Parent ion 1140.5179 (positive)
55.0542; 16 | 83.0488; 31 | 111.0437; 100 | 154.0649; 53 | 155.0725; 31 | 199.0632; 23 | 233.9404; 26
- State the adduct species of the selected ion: [M+H]+
- What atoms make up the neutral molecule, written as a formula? C20H14I6N2O6
- Formula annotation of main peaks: 111.0437 C6H7O2+, 83.0488 C5H7O+, 55.0542 C4H7+
- What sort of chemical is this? Benzene and substituted derivatives / Benzoic acids and derivatives
- Top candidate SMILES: O=C(CCCCC(=O)Nc1c(I)cc(I)c(C(=O)O)c1I)Nc1c(I)cc(I)c(C(=O)O)c1I
- Name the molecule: Iodipamide
- Instrument: Orbitrap ID-X, MSn scans merged into one pseudo-MS2
- CE: stepped or merged NCE 15/20/40/60
